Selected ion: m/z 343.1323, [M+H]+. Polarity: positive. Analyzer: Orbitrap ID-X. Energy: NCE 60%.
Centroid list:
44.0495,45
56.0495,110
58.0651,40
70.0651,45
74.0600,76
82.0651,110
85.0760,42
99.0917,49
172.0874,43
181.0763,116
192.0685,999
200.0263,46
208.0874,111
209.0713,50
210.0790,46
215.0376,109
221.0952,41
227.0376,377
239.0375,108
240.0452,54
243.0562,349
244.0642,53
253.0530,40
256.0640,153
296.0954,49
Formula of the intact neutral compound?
C18H19ClN4O
What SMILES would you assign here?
C[N+]1([O-])CCN(C2=Nc3cc(Cl)ccc3Nc3ccccc32)CC1
Compound:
Clozapine N-oxide
